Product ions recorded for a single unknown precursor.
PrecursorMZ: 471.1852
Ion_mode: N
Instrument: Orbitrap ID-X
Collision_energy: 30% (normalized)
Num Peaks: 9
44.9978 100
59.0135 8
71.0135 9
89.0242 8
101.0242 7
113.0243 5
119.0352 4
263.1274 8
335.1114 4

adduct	[M+HCOO]-
formula	C21H30O9
smiles	C=C1C(=O)OC2C1CCC(C)(O)C1CC(OC3OC(CO)C(O)C(O)C3O)C(=C)C21
